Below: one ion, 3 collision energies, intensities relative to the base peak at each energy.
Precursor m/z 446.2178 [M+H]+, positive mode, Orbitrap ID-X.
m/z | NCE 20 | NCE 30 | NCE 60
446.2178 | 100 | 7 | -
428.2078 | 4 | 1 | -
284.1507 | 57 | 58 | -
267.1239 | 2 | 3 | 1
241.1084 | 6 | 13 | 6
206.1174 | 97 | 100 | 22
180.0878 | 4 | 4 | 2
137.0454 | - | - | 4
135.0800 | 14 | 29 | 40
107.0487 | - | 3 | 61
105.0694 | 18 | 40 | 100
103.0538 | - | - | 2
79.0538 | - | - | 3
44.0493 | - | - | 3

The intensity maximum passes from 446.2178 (C25H28N5O3+) at low energy to 105.0694 (C8H9+) at high energy.
Can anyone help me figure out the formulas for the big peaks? 284.1507 C15H18N5O+, 241.1084 C13H13N4O+, 206.1174 C12H16NO2+, 135.0800 C9H11O+, 107.0487 C7H7O+, 105.0694 C8H9+. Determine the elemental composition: C25H27N5O3. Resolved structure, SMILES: CCOc1ccc(CC(=O)NCCn2ncc3c(=O)n(Cc4ccccc4C)cnc32)cc1.
